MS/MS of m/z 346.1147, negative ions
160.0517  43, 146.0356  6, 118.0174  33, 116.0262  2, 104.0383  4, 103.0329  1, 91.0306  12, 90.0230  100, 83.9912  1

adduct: [M-H]-
neutral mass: 347.1216
formula: C16H18FN5OS
precursor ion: C16H17FN5OS-
smiles: C1C(F)CN(Cc2nccs2)C1CN(C)C(=O)c1c[nH]c(C#N)c1
instrument: Bruker timsTOF Pro 2
collision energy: 60 eV
ccs: 182.9
